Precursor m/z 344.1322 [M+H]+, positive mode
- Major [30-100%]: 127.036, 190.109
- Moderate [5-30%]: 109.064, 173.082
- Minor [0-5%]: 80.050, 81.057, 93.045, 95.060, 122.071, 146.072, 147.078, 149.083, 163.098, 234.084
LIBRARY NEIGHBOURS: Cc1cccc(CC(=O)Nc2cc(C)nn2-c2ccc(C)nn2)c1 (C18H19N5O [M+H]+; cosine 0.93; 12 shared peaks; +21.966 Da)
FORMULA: C17H15F2N5O
FRAGMENTS: 173.082 C9H9N4+; 127.036 C7H5F2+; 122.071 C6H8N3+
SMILES: c1c(F)ccc(F)c1CC(=O)Nc1cc(C)nn1-c1ccc(C)nn1
INSTRUMENT: Bruker timsTOF Pro 2
COLLISION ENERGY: 40 eV
CCS: 176.8
